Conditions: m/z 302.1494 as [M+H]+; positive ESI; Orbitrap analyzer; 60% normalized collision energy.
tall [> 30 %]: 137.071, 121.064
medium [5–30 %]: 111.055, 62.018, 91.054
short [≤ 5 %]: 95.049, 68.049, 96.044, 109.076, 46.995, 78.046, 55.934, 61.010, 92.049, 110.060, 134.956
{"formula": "C16H19N3O3", "smiles": "COc1ccc(CNC(=O)C(C)n2nc(C)ccc2=O)cc1"}
